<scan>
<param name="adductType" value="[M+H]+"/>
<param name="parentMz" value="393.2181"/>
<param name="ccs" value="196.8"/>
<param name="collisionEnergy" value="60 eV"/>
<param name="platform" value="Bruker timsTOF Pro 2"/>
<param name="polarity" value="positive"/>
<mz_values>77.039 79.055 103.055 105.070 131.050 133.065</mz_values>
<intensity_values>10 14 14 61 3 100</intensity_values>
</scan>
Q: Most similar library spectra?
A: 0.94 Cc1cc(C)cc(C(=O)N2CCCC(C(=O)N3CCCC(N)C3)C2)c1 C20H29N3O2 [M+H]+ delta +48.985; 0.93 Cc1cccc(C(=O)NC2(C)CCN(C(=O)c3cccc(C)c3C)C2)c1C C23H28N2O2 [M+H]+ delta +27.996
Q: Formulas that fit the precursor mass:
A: C12H31F2N6O4P (-1.1 ppm), C24H28N2O3 (+2.1 ppm), C14H29FN8O2S (-2.5 ppm), C12H28F4N8S (+3.7 ppm); 62 CHNOPSFCl formulas within 10 ppm
Q: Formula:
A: C24H28N2O3
Q: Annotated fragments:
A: 133.065 C9H9O+, 131.050 C9H7O+, 105.070 C8H9+, 103.055 C8H7+, 79.055 C6H7+, 77.039 C6H5+
Q: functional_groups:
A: amide, benzene ring, piperazine
Q: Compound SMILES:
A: CCc1ccc(C(=O)N2CCN(C(=O)CC3CCOc4ccccc43)CC2)cc1
